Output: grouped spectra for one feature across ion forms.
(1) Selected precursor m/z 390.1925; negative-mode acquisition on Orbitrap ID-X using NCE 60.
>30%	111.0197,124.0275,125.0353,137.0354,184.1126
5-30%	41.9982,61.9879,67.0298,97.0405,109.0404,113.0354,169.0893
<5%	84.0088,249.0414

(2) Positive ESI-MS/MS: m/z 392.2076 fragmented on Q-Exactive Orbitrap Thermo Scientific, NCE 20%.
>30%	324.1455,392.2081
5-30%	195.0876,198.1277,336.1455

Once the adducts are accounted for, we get 391.1998 from 390.1925 as [M-H]-, 391.2003 from 392.2076 as [M+H]+.
{"formula": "C22H25N5O2", "fragments": "from the [M-H]- precursor, 184.1126 C13H14N-, 137.0354 C6H5N2O2-, 125.0353 C5H5N2O2-, 111.0197 C4H3N2O2-, 67.0298 C3H3N2-", "class": "Indoles and derivatives / Pyrroloindoles", "smiles": "C=CC(C)(C)C12CC3C(=O)NC(Cc4cnc[nH]4)C(=O)N3C1Nc1ccccc12", "name": "3,12-Dihydroroquefortine", "main_family": "Trichocomaceae"}
